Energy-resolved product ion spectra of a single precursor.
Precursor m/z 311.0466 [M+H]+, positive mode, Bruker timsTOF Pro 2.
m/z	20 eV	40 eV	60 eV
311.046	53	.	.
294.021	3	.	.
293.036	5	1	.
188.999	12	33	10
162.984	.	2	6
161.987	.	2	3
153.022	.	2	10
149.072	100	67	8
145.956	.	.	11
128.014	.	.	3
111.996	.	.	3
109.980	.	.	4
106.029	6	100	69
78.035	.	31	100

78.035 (C5H4N+) becomes the base peak at high energy, while 149.072 (C8H9N2O+) holds that role at low energy.
Question: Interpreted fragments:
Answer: 188.999 C7H7Cl2N2+; 153.022 C7H6ClN2+; 149.072 C8H9N2O+; 145.956 C5H2Cl2N+; 106.029 C6H4NO+; 78.035 C5H4N+
Question: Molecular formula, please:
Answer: C13H12Cl2N4O
Question: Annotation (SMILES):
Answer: O=C(NCCNc1ncc(Cl)cc1Cl)c1cccnc1
